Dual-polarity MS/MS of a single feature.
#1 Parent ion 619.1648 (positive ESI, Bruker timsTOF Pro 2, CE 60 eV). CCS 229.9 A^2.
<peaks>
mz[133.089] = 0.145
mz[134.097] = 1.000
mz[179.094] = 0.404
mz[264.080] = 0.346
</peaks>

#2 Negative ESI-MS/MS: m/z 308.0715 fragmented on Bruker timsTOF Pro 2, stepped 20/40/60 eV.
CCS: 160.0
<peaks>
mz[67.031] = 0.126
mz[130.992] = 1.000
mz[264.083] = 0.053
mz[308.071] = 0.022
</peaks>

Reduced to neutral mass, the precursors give 309.0788 from 619.1648 as [2M+H]+, 309.0788 from 308.0715 as [M-H]-.
1. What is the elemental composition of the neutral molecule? C13H15N3O4S
2. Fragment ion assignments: from the [2M+H]+ precursor, 264.080 C12H14N3O2S+; 134.097 C9H12N+; 133.089 C9H11N+
3. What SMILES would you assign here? CC(C)(C(=O)O)c1ccc(NS(=O)(=O)c2cnc[nH]2)cc1
